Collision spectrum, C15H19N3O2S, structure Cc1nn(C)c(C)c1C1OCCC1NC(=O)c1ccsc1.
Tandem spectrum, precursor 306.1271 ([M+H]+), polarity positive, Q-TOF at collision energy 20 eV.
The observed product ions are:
110.9907:389
111.0926:207
151.0873:21
161.1081:31
178.0332:27
178.1347:218
179.1186:54
196.0431:1000
288.1175:118
306.1282:410
